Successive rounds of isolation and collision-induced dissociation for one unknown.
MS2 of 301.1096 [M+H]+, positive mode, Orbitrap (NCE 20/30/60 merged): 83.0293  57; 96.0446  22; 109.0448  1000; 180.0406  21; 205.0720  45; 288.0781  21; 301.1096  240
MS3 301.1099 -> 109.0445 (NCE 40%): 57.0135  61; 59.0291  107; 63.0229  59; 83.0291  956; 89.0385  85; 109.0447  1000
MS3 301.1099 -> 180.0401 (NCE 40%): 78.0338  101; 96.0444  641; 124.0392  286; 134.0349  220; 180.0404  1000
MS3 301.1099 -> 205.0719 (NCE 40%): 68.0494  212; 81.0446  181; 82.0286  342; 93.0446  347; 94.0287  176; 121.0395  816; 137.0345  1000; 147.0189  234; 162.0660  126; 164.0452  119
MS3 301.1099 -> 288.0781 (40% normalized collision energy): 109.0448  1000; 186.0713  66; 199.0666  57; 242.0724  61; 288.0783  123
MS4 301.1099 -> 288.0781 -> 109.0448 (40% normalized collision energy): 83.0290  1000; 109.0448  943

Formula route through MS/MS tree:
C15H14FN4O2+ -(C8H8N4O2)-> C7H6F+
C15H14FN4O2+ -(C6H5F)-> C9H9N4O2+
Question: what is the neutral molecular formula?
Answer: C15H13FN4O2
Question: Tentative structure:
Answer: CN(Cc1ccccc1F)C(=O)c1cccn2c(=O)[nH]nc12
